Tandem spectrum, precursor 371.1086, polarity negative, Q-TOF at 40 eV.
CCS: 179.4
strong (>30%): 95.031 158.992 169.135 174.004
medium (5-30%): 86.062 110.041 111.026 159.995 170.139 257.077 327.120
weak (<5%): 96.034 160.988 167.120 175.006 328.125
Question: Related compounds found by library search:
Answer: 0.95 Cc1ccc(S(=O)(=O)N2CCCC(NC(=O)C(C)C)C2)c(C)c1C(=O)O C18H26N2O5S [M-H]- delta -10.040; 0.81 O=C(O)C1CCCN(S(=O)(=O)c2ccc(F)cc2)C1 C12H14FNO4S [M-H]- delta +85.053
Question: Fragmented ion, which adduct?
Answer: [M-H]-
Question: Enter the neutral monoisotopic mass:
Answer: 372.1155
Question: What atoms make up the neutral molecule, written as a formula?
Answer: C16H21FN2O5S
Question: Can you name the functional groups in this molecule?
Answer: carboxylic acid; amide; sulfonamide; benzene ring; piperidine; aryl fluoride
Question: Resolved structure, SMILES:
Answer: CC(C)C(=O)NC1CCCN(S(=O)(=O)c2cc(F)cc(C(=O)O)c2)C1
